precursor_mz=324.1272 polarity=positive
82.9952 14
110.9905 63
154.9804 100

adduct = [M+H]+
formula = C16H21NO4S
fragments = 154.9804 C6H3O3S+; 110.9905 C5H3OS+; 82.9952 C4H3S+
smiles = O=C(O)c1ccc(C(=O)N2CCC(OC3CCCC3)CC2)s1
instrument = Bruker timsTOF Pro 2
collision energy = 60 eV
ccs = 181.2
